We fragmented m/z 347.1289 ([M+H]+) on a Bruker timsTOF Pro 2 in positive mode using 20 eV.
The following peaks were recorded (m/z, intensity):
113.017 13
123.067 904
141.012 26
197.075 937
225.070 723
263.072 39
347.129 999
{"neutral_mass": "346.1212", "formula": "C15H18N6O2S", "groups": "amide, pyrazole, thiazole", "smiles": "Cn1nccc1-c1noc(Cc2csc(NC(=O)C(C)(C)C)n2)n1"}
